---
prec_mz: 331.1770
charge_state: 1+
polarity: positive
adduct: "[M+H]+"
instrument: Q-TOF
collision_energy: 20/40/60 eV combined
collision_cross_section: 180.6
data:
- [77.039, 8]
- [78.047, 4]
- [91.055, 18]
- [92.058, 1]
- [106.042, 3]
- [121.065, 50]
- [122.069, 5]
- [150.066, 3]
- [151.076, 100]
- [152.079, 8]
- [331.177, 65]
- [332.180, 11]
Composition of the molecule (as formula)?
C17H22N4O3
SMILES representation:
COc1ccc(CN(C)C(=O)C2CCc3nncn3C2)c(OC)c1
